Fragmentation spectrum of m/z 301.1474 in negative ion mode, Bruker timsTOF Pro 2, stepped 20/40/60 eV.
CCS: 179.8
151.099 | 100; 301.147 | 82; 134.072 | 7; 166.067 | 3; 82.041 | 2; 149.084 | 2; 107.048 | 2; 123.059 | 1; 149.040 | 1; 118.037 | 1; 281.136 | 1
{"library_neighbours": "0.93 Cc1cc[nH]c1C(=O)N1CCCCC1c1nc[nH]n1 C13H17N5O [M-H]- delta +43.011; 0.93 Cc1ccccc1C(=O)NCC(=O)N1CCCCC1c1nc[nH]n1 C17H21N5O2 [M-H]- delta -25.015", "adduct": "[M-H]-", "candidate_formulas": "C16H19FN4O (+1.3 ppm), C8H23FN6O3S (+3.4 ppm), C11H19F5N4 (+5.6 ppm), C9H16F2N10 (+6.4 ppm), C9H24FN4O4P (+9.1 ppm); 25 CHNOPSFCl formulas within 10 ppm", "formula": "C16H19FN4O", "smiles": "O=C(CCc1cccc(F)c1)N1CCCCC1c1nc[nH]n1"}
